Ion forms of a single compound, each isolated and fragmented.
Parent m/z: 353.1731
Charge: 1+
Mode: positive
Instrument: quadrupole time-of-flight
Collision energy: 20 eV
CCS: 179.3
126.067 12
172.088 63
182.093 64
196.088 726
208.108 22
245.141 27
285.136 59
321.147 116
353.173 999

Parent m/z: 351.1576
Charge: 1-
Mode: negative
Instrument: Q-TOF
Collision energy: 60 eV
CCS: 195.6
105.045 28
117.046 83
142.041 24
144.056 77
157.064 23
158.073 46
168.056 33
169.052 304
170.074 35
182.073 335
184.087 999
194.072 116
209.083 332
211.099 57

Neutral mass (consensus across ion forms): 352.1658 from 353.1731 as [M+H]+, 352.1649 from 351.1576 as [M-H]-
Identify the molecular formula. C18H20N6O2. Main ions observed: from the [M-H]- precursor, 209.083 C12H9N4-; 194.072 C12H8N3-; 184.087 C11H10N3-; 182.073 C11H8N3-; 169.052 C9H5N4-. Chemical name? 1-[(2S,4R)-4-methoxy-2-[4-(pyridin-3-yl)-1H-imidazol-2-yl]pyrrolidin-1-yl]-2-(1H-pyrazol-1-yl)ethan-1-one. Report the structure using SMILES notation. COC1CC(c2nc(-c3cccnc3)c[nH]2)N(C(=O)Cn2cccn2)C1.
